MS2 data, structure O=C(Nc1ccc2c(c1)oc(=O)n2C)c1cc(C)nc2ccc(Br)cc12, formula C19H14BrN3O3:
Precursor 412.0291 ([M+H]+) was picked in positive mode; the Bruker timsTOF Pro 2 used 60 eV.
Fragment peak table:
TALL (> 30 %): 220.9841
MEDIUM (5–30 %): 142.0656 115.0547 141.0584 219.9772
SHORT (≤ 5 %): 140.0505 159.0687 131.0726 164.0581
